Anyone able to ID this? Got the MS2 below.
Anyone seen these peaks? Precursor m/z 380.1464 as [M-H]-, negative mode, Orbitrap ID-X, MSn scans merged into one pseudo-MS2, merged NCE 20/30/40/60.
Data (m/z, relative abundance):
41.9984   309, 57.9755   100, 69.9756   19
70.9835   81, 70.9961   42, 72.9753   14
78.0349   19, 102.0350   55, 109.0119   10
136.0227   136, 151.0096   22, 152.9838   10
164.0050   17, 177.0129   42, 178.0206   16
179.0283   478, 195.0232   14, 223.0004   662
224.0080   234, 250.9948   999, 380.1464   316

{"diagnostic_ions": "41.9984 = cyanate", "formula": "C18H27N3O2S2", "groups": "amide; thioether; thiophene; pyrimidine", "smiles": "CCCCN(CCCC)C(=O)CSc1nc2sc(C)c(C)c2c(=O)[nH]1"}
